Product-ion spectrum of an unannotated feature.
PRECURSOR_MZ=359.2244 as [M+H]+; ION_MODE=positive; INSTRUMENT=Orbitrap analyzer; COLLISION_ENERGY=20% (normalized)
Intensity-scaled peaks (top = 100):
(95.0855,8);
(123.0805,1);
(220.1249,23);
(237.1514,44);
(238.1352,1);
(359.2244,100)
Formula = C20H27FN4O
Smiles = O=C(NC12CCCC1N(c1cc(F)ncn1)CCC2)C1CC2CCCC21
